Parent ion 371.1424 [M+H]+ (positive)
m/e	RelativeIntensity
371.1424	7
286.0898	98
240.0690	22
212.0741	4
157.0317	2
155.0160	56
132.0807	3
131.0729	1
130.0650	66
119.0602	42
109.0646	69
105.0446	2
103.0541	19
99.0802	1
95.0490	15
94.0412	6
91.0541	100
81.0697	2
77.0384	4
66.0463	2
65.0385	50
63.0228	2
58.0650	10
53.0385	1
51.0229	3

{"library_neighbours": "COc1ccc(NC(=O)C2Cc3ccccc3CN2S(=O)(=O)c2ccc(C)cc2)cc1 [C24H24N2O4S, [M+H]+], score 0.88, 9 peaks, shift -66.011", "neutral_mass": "370.1351", "formula": "C20H22N2O3S", "fragments": "286.0898 C16H16NO2S+, 130.0650 C9H8N+, 91.0541 C7H7+", "diagnostic_ions": "91.0541 = benzyl/tropylium; 77.0384 = phenyl", "smiles": "Cc1ccc(S(=O)(=O)N2Cc3ccccc3CC2C(=O)N2CCC2)cc1", "instrument": "Orbitrap ID-X, MSn scans merged into one pseudo-MS2", "collision_energy": "stepped or merged NCE 20/30/40/60"}
